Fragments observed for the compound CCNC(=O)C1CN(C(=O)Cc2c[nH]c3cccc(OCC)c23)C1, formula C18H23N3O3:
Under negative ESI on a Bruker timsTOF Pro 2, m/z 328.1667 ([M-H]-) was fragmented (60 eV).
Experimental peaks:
strong (>30%): 144.045 [C9H6NO-]
medium (5-30%): 115.042 171.032 [C10H5NO2-] 199.052 [C11H7N2O2-]
weak (<5%): 98.061 [C5H8NO-] 156.045 [C10H6NO-] 158.061 [C10H8NO-]
